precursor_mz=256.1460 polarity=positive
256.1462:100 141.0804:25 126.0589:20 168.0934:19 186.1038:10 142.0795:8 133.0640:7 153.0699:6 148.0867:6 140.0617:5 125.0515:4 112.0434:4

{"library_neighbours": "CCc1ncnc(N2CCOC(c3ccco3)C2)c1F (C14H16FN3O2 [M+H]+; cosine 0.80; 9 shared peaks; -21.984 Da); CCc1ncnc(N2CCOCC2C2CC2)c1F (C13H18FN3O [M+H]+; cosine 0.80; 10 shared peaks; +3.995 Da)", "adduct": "[M+H]+", "formula": "C12H18FN3O2", "fragments": "186.1038 C8H13FN3O+, 168.0934 C8H11FN3+, 148.0867 C8H10N3+, 142.0795 C6H9FN3+, 126.0589 C6H7FN2+", "groups": "alcohol, morpholine, pyrimidine, aryl fluoride", "smiles": "CCc1ncnc(N2CCOCC2CCO)c1F", "instrument": "Bruker timsTOF Pro 2", "collision_energy": "stepped 20/40/60 eV", "ccs": "153.9"}
